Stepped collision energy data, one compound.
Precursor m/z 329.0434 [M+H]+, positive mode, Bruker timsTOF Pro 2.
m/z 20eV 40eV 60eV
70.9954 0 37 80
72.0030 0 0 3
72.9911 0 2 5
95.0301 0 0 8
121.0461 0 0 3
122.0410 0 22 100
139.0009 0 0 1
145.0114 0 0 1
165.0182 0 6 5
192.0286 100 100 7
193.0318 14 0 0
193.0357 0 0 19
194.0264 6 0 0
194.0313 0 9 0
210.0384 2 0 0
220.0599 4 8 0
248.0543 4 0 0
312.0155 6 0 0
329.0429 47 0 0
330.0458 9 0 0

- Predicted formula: C13H13FN2O3S2
- Any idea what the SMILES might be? CC(C(N)=O)S(=O)(=O)Cc1csc(-c2ccc(F)cc2)n1
- Putative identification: 2-{[2-(4-fluorophenyl)-1,3-thiazol-4-yl]methanesulfonyl}propanamide
